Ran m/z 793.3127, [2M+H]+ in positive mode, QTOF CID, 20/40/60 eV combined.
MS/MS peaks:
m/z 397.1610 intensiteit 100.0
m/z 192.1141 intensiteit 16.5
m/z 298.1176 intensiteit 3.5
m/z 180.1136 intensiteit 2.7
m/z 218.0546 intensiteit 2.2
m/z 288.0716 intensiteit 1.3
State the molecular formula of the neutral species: C17H19F3N6O2. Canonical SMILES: Cc1cc(C(F)(F)F)nc(C(=O)N2CCC(C3CC3)C2c2n[nH]c(=O)n2C)n1.
